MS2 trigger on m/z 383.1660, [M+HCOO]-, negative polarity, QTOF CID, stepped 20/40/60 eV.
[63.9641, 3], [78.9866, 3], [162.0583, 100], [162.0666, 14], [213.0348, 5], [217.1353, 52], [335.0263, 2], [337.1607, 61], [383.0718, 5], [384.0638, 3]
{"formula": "C17H26N2O3S", "smiles": "Cc1cc(C)cc(CCNC(=O)N2CCS(=O)(=O)C(C)C2C)c1", "name": "N-[2-(3,5-dimethylphenyl)ethyl]-2,3-dimethyl-1,1-dioxo-1lambda6-thiomorpholine-4-carboxamide"}
